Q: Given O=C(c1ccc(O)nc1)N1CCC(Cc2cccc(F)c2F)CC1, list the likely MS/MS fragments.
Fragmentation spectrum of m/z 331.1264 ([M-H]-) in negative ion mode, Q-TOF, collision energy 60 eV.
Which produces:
93.022 1000 C5H3NO-, 121.017 161 C6H3NO2-, 122.025 25 C6H4NO2-, 135.020 54 C6H3N2O2-, 147.020 34 C7H3N2O2-, 149.036 315 C7H5N2O2-, 161.036 299 C8H5N2O2-, 162.044 260 C8H6N2O2-, 203.083 385 C11H11N2O2-
Ion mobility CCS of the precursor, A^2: 188.2
